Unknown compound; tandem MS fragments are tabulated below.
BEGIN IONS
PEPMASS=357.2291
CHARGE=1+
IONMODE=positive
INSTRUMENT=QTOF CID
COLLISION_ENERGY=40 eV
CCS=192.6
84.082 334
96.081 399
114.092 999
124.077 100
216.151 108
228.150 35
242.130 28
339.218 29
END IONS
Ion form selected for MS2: [M+H]+
The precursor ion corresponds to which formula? C20H29N4O2+
Determine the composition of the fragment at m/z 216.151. C13H18N3+
Which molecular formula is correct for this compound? C20H28N4O2
Which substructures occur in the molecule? amide, alcohol, tertiary amine, benzene ring, pyrrolidine, pyrazole
What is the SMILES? CC1(O)CCN(CC(=O)Nc2cc(C(C)(C)C)nn2-c2ccccc2)C1
